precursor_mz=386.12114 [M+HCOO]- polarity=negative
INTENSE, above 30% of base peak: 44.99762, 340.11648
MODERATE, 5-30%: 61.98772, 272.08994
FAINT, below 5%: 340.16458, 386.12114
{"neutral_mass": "341.1239", "candidate_formulas": "C17H18F3NO3 (-2.8 ppm), C16H24NO3PS (+4.4 ppm), C10H18F3N7OS (-4.8 ppm); 31 CHNOPSFCl formulas within 5 ppm", "formula": "C17H18F3NO3", "precursor_ion": "C18H19F3NO5-", "fragments": "340.11648 C17H17F3NO3-; 272.08994 C13H13F3NO2-", "smiles": "CC(O)(CNC(=O)CCc1ccc(C(F)(F)F)cc1)c1ccco1", "instrument": "Orbitrap ID-X", "collision_energy": "NCE 15%"}
